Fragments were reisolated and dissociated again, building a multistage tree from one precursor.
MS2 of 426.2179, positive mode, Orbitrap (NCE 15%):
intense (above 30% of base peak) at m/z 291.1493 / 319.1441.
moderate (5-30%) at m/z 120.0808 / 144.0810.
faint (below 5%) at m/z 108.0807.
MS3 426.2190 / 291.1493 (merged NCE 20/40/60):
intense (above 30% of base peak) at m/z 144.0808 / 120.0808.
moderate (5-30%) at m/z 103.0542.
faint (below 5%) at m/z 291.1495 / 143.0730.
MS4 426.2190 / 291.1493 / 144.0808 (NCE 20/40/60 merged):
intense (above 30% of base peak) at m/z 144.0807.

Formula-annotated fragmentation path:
C27H28N3O2+, minus C8H9NO gives C19H19N2O+, minus C9H9NO gives C10H10N+
{"adduct": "[M+H]+", "formula": "C27H27N3O2", "smiles": "Cc1[nH]c2ccccc2c1CC(=O)NC(Cc1ccccc1)C(=O)N(C)c1ccccc1", "name": "pf74"}
